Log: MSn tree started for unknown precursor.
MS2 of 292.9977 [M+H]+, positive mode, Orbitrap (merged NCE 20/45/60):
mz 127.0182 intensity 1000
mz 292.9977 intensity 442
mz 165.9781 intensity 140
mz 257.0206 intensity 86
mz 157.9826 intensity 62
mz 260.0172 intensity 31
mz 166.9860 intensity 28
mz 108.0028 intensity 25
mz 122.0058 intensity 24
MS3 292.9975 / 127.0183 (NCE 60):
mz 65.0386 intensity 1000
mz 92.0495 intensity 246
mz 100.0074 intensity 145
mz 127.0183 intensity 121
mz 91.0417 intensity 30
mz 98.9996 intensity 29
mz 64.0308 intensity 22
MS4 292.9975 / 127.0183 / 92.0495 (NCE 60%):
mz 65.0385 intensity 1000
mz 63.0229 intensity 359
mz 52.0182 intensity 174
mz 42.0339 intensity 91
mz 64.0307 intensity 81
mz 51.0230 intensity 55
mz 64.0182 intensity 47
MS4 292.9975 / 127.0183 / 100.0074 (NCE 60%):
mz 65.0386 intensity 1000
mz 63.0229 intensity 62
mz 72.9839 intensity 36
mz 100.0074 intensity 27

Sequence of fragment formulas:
C13H10ClN2S2+, minus C7H4NS2 gives C6H6ClN+, minus Cl gives C6H6N+
C13H10ClN2S2+, minus C7H4NS2 gives C6H6ClN+, minus CHN gives C5H5Cl+
{"formula": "C13H9ClN2S2", "smiles": "n1c(Sc2ccc(N)cc2Cl)sc2ccccc12", "name": "4-(benzo[d]thiazol-2-ylthio)-3-chloroaniline"}
